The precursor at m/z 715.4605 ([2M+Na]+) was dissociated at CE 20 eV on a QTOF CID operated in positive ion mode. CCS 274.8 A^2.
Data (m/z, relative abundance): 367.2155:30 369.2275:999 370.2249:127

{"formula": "C19H30N4O2"}
